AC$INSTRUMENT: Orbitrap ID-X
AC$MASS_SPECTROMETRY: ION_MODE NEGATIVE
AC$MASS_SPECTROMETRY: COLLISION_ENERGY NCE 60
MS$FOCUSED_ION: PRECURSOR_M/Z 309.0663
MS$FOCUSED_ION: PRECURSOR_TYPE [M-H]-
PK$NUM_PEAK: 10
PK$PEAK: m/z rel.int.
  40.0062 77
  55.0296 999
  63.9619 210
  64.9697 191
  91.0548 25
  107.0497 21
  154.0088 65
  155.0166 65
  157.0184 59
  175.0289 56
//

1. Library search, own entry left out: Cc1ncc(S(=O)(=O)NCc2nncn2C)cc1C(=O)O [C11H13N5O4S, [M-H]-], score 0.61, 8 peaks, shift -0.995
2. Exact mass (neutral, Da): 310.0736
3. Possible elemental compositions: C12H14N4O4S (0.0 ppm), C15H10F4N2O (+2.1 ppm), C20H10N2O2 (-2.1 ppm), C13H7FN8O (+2.9 ppm); 32 CHNOPSFCl formulas within 5 ppm
4. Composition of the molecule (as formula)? C12H14N4O4S
5. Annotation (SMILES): Cc1cc(S(=O)(=O)NCc2nncn2C)ccc1C(=O)O
6. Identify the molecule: 2-methyl-4-{[(4-methyl-4H-1,2,4-triazol-3-yl)methyl]sulfamoyl}benzoic acid
